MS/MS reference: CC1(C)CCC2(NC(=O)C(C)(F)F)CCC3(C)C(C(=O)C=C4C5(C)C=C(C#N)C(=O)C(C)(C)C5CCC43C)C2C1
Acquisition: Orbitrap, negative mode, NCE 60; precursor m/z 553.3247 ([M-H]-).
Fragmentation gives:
Product m/z | 414.2420 | 108.0260 | 88.0198 | 399.2185 | 523.2758 | 255.1740 | 136.0761 | 66.0343 | 429.2651 | 110.0605 | 384.1960 | 146.0605 | 174.0912 | 226.1227 | 293.1895 | 242.1545
Abund | 100.0 | 72.9 | 72.3 | 25.2 | 24.0 | 16.1 | 14.5 | 12.5 | 7.9 | 7.0 | 6.0 | 5.2 | 5.2 | 5.2 | 4.5 | 4.0
